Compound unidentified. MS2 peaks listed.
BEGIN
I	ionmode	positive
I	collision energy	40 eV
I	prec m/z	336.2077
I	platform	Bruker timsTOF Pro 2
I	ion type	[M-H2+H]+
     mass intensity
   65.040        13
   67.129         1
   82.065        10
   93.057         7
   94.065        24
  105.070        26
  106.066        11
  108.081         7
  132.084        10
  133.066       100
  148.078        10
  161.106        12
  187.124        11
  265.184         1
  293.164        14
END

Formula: C21H27N3O
Rdbe: 10
Groups: amide; tertiary amine; benzene ring; pyridine; pyrrolidine
Smiles: Cc1ccc(C(=O)N2CCC(CN(C)Cc3cccnc3)C2)cc1C
